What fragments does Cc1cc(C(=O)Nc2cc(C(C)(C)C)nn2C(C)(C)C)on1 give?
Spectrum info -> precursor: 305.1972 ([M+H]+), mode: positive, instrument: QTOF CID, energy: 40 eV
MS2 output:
| m/z | rel. int. | ion |
|---|---|---|
| 82.030 | 100 | C4H4NO+ |
| 140.119 | 17 | C7H14N3+ |
| 150.103 | 20 | C8H12N3+ |
| 164.119 | 15 |  |
| 166.098 | 40 | C8H12N3O+ |
| 190.098 | 53 |  |
| 231.125 | 76 | C12H15N4O+ |
| 249.135 | 30 | C12H17N4O2+ |
